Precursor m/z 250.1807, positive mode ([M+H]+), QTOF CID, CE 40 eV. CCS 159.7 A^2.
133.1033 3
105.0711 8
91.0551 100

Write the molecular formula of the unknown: C15H23NO2
Structure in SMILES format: CC(C)C(NCC1(O)CCOC1)c1ccccc1
Chemical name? 3-{[(2-methyl-1-phenylpropyl)amino]methyl}oxolan-3-ol
